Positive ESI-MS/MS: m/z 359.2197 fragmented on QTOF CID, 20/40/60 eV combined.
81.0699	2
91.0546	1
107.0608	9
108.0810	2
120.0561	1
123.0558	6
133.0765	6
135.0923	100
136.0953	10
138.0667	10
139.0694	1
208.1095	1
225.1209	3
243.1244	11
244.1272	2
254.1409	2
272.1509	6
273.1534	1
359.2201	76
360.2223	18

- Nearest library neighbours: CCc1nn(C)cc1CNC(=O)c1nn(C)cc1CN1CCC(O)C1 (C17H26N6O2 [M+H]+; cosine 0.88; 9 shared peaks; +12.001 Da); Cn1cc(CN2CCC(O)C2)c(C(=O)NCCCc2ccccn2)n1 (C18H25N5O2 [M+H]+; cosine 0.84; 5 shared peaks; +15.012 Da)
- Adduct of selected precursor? [M+H]+
- Chemical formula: C18H26N6O2
- Give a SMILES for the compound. Cn1cc(CN2CCC(O)C2)c(C(=O)NCc2[nH]nc3c2CCCC3)n1
